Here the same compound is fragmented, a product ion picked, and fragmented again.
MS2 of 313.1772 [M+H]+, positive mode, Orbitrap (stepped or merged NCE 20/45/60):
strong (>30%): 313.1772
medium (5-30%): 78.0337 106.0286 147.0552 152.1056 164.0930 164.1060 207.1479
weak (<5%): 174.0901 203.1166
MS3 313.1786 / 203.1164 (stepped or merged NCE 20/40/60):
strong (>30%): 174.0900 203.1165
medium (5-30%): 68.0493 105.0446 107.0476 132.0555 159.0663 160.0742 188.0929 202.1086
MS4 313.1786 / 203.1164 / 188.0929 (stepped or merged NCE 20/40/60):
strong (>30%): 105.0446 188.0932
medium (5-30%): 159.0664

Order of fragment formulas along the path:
C16H21N6O+, minus C6H8NO gives C10H13N5+, minus CH3 gives C9H10N5+
1. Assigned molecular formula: C16H20N6O
2. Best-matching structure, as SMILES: CN(C)c1nc(N2CCCC2)ncc1NC(=O)c1cccnc1
